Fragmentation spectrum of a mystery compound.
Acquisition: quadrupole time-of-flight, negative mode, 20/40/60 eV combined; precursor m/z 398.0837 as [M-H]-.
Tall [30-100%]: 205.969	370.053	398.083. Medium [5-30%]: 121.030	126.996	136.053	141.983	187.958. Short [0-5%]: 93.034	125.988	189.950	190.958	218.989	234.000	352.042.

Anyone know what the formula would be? C18H22ClNO5S
Translate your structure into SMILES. CCOc1ccc(Cl)cc1S(=O)(=O)NCCc1ccc(OC)c(OC)c1
